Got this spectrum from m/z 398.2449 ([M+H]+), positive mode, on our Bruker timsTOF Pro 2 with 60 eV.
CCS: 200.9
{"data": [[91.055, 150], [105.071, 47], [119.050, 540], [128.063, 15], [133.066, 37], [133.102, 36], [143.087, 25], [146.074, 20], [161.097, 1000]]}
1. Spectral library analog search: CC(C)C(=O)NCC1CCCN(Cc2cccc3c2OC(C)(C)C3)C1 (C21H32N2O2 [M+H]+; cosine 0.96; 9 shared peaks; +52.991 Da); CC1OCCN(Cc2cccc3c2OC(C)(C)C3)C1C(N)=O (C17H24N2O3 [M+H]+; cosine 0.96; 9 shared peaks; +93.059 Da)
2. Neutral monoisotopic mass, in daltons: 397.2365
3. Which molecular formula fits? C23H31N3O3
4. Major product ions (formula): 161.097 C11H13O+, 133.102 C10H13+, 133.066 C9H9O+, 119.050 C8H7O+, 105.071 C8H9+, 91.055 C7H7+
5. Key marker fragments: 91.055 = benzyl/tropylium
6. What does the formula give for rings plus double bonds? 10
7. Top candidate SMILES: CC1(C)Cc2cccc(CN3CCCCC3c3nnc(C4CCOCC4)o3)c2O1
